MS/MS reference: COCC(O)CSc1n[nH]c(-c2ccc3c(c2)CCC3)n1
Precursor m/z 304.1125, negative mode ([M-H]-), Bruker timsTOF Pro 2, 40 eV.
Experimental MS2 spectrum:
MZ <- c(216.0597, 215.0519, 187.0460, 184.0879, 142.0666, 286.1020, 200.0835, 230.0763)
y <- c(100, 30, 19, 19, 6, 5, 4, 4)
ann <- c("C11H10N3S-", NA, NA, "C11H10N3-", NA, "C15H16N3OS-", NA, "C12H12N3S-")
CCS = 180.8
